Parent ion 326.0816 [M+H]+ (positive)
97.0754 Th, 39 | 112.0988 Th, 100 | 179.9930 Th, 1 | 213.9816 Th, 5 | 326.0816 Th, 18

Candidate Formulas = C14H11N7OS (-0.8 ppm), C15H17Cl2N3O (-1.7 ppm), C12H21FNO2PS2 (+2.4 ppm), C11H12FN7O2S (-4.3 ppm), C7H13F5N5O2P (+5.0 ppm); 35 CHNOPSFCl formulas within 5 ppm
Formula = C15H17Cl2N3O
Fragments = 213.9816 C9H6Cl2NO+, 112.0988 C6H12N2+, 97.0754 C5H9N2+
Smiles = COc1c(C(C#N)N2N=C(C)CC2(C)C)ccc(Cl)c1Cl
Instrument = Orbitrap ID-X
Collision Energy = 20% (normalized)
